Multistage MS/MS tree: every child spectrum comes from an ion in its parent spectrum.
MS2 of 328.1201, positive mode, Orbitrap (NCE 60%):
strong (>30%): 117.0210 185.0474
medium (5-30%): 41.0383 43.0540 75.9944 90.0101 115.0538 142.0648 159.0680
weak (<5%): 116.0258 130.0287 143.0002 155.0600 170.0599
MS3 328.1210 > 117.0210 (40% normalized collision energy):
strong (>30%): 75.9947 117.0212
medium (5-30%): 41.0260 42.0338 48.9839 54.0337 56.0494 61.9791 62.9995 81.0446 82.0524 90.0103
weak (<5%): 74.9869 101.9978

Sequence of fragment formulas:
C18H19ClN3O+ -(C14H13NO)-> C4H6ClN2+
adduct: [M+H]+
formula: C18H18ClN3O
smiles: CCCc1nn(C)c(C(=O)Nc2cccc3ccccc23)c1Cl
